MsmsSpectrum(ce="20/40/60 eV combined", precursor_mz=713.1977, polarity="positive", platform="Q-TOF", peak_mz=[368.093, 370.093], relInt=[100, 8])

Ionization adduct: [2M+Na]+
Molecular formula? C18H19NO4S
